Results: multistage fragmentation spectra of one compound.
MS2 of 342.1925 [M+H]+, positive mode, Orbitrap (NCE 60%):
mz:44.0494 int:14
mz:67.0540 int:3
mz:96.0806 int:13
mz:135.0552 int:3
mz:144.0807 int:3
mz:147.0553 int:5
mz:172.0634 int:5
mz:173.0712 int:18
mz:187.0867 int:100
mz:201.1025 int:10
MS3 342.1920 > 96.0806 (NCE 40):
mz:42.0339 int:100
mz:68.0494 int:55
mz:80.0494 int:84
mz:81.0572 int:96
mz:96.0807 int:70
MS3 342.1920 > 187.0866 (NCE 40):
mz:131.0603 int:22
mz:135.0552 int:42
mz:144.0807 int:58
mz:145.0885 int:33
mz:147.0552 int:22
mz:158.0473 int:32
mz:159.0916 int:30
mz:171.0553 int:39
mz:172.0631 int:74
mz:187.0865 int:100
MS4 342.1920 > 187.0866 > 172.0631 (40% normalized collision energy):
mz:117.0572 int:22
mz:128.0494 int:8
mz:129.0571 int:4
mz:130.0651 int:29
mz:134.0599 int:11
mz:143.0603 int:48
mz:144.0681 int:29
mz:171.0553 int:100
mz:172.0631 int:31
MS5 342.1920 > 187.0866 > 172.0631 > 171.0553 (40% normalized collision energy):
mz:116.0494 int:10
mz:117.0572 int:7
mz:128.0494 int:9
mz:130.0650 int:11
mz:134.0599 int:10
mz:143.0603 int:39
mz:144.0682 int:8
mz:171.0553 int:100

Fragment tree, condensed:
C18H24N5O2+ -(C12H14N4O2)-> C6H10N+
C18H24N5O2+ -(C7H13N3O)-> C11H11N2O+ -(CH3)-> C10H8N2O+ -(H)-> C10H7N2O+
Elemental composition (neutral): C18H23N5O2
Which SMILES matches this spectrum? CC(C)c1noc(CN2CCC(n3c(=O)[nH]c4ccccc43)CC2)n1
